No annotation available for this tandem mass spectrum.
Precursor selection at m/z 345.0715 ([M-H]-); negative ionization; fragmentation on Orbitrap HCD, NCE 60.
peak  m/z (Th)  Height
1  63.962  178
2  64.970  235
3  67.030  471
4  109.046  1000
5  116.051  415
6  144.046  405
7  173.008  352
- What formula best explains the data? C17H15FN2O3S
- Predicted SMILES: Cc1cc(F)ccc1S(=O)(=O)NCc1cccnc1-c1ccco1
